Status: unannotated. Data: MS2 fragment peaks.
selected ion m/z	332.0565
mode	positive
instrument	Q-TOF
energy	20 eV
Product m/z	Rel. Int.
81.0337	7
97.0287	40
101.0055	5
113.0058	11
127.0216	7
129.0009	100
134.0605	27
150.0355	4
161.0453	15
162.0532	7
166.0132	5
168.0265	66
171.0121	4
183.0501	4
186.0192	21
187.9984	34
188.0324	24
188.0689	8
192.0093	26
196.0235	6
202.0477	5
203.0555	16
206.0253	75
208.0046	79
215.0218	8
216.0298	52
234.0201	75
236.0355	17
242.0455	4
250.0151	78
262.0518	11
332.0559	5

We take [M+H]+, so the intact neutral weighs 332.0565 - 1.0073 = 331.0492 Da.
Accurate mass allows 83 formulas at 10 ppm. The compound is C14H12F3NO3S (+0.7 ppm, 8 rings plus double bonds).
How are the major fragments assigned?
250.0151 C9H7F3NO2S+, loss of C5H6O
234.0201 C9H7F3NOS+, loss of C5H6O2
188.0324 C8H5F3NO+, loss of C6H8O2S
134.0605 C8H8NO+, loss of C6H5F3O2S
129.0009 C5H5O2S+, loss of C9H8F3NO
Structural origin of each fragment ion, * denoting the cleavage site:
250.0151 *S(=O)CC(=O)Nc1ccccc1C(F)(F)F
188.0324 *C(=O)Nc1ccccc1C(F)(F)F
134.0605 *CC(=O)Nc1ccccc1*
129.0009 *S(=O)c1ccoc1C
Pretty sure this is Cc1occc1S(=O)CC(=O)Nc1ccccc1C(F)(F)F - formula checks out as C14H12F3NO3S.
